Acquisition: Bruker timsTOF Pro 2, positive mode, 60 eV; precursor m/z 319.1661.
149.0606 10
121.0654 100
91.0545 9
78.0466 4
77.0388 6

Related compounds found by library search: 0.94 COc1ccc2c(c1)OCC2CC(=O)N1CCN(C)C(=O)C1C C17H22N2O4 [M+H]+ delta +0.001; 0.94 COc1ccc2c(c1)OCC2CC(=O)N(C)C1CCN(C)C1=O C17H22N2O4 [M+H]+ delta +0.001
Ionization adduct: [M+H]+
Which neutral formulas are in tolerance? C15H27O5P (-2.5 ppm), C17H22N2O4 (+2.7 ppm), C12H23ClN6O2 (+5.4 ppm); 34 CHNOPSFCl formulas within 10 ppm
Top-ranked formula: C17H22N2O4
What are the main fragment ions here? 149.0606 C9H9O2+, 121.0654 C8H9O+, 91.0545 C7H7+, 78.0466 C6H6+, 77.0388 C6H5+
What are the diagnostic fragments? 91.0545 = benzyl/tropylium, 77.0388 = phenyl
Canonical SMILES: COc1ccc2c(c1)OCC2CC(=O)N1CCCNC(=O)C1C
